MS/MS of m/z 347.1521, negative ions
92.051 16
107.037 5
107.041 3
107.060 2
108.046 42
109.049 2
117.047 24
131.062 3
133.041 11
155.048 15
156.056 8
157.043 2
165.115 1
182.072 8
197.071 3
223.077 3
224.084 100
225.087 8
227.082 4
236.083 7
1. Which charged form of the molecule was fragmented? [M-H]-
2. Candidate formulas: C13H20N10S (+0.2 ppm), C9H23ClF2N8O2 (-2.0 ppm), C20H20N4O2 (+2.2 ppm), C16H26ClFN2O3 (-6.4 ppm), C11H23F3N4O5 (-7.7 ppm); 63 CHNOPSFCl formulas within 10 ppm
3. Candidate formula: C20H20N4O2
4. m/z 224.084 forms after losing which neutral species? C7H9NO
5. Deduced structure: Cc1cc(=O)c(C(=O)Nc2ccccc2NCCc2ccccn2)c[nH]1
6. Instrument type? Bruker timsTOF Pro 2
7. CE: 60 eV
8. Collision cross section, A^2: 182.2
